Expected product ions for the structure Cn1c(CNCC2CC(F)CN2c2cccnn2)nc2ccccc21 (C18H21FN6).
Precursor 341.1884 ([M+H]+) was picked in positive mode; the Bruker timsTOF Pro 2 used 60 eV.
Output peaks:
mz: [92.0496, 94.0652, 133.0765, 145.0764, 146.0741, 158.0720, 160.0877, 180.0938]
intensity: [21, 21, 35, 73, 20, 18, 100, 88]
assignment: [null, "C6H8N+", "C8H9N2+", "C9H9N2+", null, "C9H8N3+", "C9H10N3+", "C9H11FN3+"]
Collision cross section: 176.4
